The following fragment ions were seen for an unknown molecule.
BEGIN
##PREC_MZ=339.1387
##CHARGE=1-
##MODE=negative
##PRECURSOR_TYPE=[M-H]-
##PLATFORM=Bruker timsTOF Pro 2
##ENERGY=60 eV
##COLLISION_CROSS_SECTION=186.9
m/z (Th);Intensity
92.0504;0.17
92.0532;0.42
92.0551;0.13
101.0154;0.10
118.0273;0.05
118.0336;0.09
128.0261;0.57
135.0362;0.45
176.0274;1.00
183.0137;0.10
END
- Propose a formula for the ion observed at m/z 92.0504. C6H6N-
- what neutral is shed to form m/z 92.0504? C11H10FN5O
- Provide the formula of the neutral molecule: C17H17FN6O
- Present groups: amide, benzene ring, pyridine, aryl fluoride
- Translate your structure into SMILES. CC(C)n1nnnc1-c1ccc(NC(=O)Cc2cccnc2)cc1F
